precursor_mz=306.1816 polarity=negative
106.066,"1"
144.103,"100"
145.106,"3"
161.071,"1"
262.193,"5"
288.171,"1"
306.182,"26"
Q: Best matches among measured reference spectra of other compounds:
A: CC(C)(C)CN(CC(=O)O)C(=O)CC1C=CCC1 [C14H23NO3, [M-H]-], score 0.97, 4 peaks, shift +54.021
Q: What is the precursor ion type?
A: [M-H]-
Q: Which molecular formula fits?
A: C16H25N3O3
Q: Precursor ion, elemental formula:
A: C16H24N3O3-
Q: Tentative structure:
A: CC(C)(C)CN(CC(=O)O)C(=O)Cc1cnn2c1CCCC2
Q: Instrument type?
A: Bruker timsTOF Pro 2
Q: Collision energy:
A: 20/40/60 eV combined
Q: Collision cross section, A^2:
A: 179.4
